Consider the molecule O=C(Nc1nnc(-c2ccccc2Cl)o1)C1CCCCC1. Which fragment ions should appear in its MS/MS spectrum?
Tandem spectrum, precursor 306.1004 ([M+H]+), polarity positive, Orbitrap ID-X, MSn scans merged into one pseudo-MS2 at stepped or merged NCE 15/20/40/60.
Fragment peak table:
BIG PEAKS:
196.0273 153.0213 179.0006 83.0854 126.0104
MID-SIZE PEAKS:
55.0543 90.0337 98.9995 139.0057 118.0524 151.0056 75.0228 306.1005 129.0101 137.0026 72.9838 110.9995
SMALL PEAKS:
117.0446 111.0802 65.0385
